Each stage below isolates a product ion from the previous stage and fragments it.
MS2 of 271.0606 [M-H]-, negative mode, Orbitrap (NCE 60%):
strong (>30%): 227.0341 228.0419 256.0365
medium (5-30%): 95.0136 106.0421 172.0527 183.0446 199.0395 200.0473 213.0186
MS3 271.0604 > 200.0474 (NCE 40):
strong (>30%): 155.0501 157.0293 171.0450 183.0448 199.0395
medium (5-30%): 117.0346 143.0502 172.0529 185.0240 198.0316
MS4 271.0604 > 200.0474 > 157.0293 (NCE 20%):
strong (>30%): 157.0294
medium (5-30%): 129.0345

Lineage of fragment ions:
C15H11O5- -(C3H3O2)-> C12H8O3- -(C2H3O)-> C10H5O2-
Question: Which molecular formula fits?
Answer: C15H12O5
Question: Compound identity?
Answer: Griseoxanthone C
Question: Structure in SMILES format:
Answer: COc1cc(O)c2c(=O)c3c(C)cc(O)cc3oc2c1
Question: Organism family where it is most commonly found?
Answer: Trichocomaceae
